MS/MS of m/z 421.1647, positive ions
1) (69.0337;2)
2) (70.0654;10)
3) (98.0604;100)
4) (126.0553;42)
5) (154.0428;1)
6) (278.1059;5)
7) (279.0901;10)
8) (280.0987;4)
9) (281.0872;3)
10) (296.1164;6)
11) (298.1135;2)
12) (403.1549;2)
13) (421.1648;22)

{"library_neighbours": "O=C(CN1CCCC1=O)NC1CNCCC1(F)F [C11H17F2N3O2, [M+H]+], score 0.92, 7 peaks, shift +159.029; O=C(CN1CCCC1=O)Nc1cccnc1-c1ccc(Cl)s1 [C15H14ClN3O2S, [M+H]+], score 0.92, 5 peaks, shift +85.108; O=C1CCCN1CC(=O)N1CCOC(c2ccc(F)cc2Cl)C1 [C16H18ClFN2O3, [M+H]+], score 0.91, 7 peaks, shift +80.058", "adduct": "[M+H]+", "neutral_mass": "420.1564", "formula": "C20H25ClN4O4", "diagnostic_ions": "70.0654 = pyrrolinium (proline/pyrrolidine immonium)", "smiles": "c1cc(C(CNC(=O)CN2CCCC2=O)NC(=O)CN2CCCC2=O)ccc1Cl", "instrument": "Bruker timsTOF Pro 2", "collision_energy": "stepped 20/40/60 eV", "ccs": "199.6"}
